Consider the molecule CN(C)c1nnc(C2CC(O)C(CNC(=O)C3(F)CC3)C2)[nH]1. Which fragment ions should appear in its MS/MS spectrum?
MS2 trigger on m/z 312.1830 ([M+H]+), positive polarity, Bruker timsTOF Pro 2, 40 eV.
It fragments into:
strong (>30%): 191.1299
medium (5-30%): 176.1064 163.0995 175.0989 179.1301 125.0830
weak (<5%): 121.0775 189.1148
